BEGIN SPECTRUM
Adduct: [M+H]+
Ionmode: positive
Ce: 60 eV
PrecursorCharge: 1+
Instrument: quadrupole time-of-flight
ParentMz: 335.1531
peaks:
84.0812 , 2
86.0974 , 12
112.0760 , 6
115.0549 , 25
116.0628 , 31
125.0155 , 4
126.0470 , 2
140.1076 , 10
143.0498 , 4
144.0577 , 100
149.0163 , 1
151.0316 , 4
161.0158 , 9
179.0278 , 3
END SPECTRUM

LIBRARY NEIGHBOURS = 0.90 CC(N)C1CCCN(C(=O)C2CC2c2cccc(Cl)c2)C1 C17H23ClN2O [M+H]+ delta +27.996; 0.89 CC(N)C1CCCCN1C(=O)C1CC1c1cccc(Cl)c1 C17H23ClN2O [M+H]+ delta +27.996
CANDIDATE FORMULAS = C18H23ClN2O2 (+3.0 ppm), C12H25ClF2N2O4 (-3.8 ppm), C9H16F2N10O2 (+9.7 ppm); 54 CHNOPSFCl formulas within 10 ppm
FORMULA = C18H23ClN2O2
SMILES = O=C(NCCC(=O)N1CCCCC1)C1CC1c1cccc(Cl)c1
NAME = rac-(1R,2R)-2-(3-chlorophenyl)-N-[3-oxo-3-(piperidin-1-yl)propyl]cyclopropane-1-carboxamide
